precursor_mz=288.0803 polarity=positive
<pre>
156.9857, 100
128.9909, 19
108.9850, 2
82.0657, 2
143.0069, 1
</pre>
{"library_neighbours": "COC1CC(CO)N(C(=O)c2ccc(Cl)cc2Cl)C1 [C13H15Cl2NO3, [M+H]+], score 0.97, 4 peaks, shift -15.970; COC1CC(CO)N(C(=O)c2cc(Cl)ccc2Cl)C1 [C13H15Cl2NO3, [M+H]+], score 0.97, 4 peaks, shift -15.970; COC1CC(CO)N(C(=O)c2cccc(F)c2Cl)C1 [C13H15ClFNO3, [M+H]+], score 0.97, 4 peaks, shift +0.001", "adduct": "[M+H]+", "candidate_formulas": "C13H15ClFNO3 (+2.0 ppm), C8H16Cl2FN5O (+5.0 ppm), C19H10FNO (-5.6 ppm), C6H12ClF2N7O2 (+7.4 ppm), C11H15Cl2N5 (+9.0 ppm); 41 CHNOPSFCl formulas within 10 ppm", "formula": "C13H15ClFNO3", "precursor_ion": "C13H16ClFNO3+", "fragments": "156.9857 C7H3ClFO+, 128.9909 C6H3ClF+", "rdbe": "6", "smiles": "c1c(Cl)ccc(F)c1C(=O)N1CC(OC)CC1CO", "name": "[(2S,4R)-1-(5-chloro-2-fluorobenzoyl)-4-methoxypyrrolidin-2-yl]methanol", "instrument": "Bruker timsTOF Pro 2", "collision_energy": "40 eV"}
